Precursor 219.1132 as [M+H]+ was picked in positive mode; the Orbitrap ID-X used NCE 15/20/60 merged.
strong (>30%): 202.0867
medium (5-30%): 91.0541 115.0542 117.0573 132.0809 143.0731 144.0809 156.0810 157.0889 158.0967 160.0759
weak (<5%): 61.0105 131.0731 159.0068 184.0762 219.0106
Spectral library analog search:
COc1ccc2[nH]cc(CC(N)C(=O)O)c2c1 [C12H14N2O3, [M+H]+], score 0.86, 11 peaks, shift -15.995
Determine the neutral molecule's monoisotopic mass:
218.1055
Candidate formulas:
C12H14N2O2 (+1.8 ppm), C9H15FN2O3 (-3.4 ppm)
What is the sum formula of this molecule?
C12H14N2O2
Major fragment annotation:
202.0867 C12H12NO2+, 160.0759 C10H10NO+, 157.0889 C11H11N+, 143.0731 C10H9N+, 132.0809 C9H10N+
Which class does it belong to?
Indoles and derivatives / Indolyl carboxylic acids and derivatives
Structural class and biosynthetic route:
Amino acids and Peptides > Small peptides
Tentative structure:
Cn1cc(CC(N)C(=O)O)c2ccccc21
Record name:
1-Methyl-L-tryptophan
It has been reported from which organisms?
Aspergillus fumigatus
